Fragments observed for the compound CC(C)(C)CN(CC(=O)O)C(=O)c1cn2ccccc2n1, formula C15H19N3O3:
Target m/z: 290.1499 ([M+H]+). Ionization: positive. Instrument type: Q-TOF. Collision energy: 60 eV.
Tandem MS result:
90.0343 ... 69 [C6H4N+]
117.0453 ... 100 [C7H5N2+]
145.0406 ... 67 [C8H5N2O+]
CCS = 168.8
